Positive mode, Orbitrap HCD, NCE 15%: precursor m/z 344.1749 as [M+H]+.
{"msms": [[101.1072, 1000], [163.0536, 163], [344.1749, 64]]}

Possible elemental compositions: C14H25N5O3S (-0.5 ppm), C15H31Cl2NO3 (-1.4 ppm), C22H21N3O (-2.4 ppm); 21 CHNOPSFCl formulas within 5 ppm. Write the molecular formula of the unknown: C14H25N5O3S. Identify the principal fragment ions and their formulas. 163.0536 C5H11N2O2S+; 101.1072 C5H13N2+. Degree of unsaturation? 5. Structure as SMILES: S(=O)(=O)(NC1CC(Cn2cccn2)CC1O)N1CCN(C)CC1.
